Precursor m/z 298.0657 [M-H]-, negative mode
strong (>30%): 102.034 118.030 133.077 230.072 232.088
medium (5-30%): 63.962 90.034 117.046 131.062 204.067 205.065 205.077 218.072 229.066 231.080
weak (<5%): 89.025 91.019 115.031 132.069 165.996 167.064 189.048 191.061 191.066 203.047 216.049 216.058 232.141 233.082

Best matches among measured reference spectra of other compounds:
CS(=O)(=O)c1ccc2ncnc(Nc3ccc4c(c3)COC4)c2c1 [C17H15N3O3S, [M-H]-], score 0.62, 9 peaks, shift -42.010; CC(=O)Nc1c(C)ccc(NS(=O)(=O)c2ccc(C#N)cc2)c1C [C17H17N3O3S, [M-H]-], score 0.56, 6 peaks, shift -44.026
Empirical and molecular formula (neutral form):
C15H13N3O2S
Formula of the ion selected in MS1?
C15H12N3O2S-
Main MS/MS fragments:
133.077 C8H9N2-, 131.062 C8H7N2-, 117.046 C7H5N2-, 102.034 C7H4N-, 63.962 O2S-
Give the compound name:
3-cyano-N-(2,3-dihydro-1H-indol-5-yl)benzene-1-sulfonamide
Molecular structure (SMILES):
N#Cc1cccc(S(=O)(=O)Nc2ccc3c(c2)CCN3)c1
Instrument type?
Bruker timsTOF Pro 2
Energy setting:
60 eV
Collision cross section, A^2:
169.7
